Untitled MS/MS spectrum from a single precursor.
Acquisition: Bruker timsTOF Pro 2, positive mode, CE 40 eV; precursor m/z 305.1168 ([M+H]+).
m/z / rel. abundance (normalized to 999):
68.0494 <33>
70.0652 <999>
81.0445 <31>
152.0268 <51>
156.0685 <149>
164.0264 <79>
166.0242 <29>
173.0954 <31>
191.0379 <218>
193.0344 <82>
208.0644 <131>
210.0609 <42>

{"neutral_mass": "304.1091", "precursor_ion": "C15H18ClN4O+", "fragments": "208.0644 C10H11ClN3+, 191.0379 C10H8ClN2+, 156.0685 C10H8N2+, 70.0652 C4H8N+, 68.0494 C4H6N+", "diagnostic_ions": "70.0652 = pyrrolinium (proline/pyrrolidine immonium)", "formula": "C15H17ClN4O", "rdbe": "9", "groups": "amide; secondary amine; benzene ring; pyrrolidine; pyrazole; aryl chloride", "smiles": "Cc1c(NC(=O)C2CCCN2)cnn1-c1cccc(Cl)c1", "name": "N-[1-(3-chlorophenyl)-5-methyl-1H-pyrazol-4-yl]pyrrolidine-2-carboxamide"}
